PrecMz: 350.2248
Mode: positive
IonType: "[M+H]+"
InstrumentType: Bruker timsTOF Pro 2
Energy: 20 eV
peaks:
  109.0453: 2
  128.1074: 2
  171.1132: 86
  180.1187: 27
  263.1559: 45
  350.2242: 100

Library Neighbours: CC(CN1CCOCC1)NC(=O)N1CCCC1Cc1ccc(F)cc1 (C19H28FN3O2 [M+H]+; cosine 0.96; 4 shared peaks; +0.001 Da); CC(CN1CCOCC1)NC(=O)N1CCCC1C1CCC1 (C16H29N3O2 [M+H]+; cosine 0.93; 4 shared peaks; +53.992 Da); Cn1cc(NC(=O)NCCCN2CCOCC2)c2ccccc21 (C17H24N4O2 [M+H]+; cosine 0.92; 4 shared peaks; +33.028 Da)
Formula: C19H28FN3O2
Groups: tertiary amine, urea, benzene ring, morpholine, aryl fluoride
Smiles: CC(CN1CCOCC1)NC(=O)N(Cc1ccccc1F)C1CCC1
